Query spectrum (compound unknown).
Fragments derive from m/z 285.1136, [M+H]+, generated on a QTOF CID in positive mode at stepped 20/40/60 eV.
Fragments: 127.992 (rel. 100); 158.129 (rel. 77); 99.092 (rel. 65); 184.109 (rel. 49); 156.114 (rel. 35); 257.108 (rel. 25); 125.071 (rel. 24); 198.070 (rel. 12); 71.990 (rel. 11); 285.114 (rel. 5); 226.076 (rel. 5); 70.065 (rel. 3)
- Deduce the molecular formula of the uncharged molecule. C10H16N6O2S
- Please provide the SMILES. N1(CC(=O)NC)CCN(C(=O)Nc2cnns2)CC1
